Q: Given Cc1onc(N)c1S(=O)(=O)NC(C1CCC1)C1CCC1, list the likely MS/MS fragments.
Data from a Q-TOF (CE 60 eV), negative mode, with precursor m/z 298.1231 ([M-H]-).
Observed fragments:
MAJOR [30-100%]:
63.962; 64.969; 128.016
MODERATE [5-30%]:
135.095; 138.037
Collision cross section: 165.3
